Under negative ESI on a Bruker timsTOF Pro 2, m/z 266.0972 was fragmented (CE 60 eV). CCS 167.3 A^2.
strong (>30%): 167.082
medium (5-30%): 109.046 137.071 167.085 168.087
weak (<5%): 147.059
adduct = [M-H]-
formula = C12H17N3O2S
name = N-(5-cyclopropyl-1,3,4-thiadiazol-2-yl)-3-(oxolan-2-yl)propanamide
smiles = O=C(CCC1CCCO1)Nc1nnc(C2CC2)s1
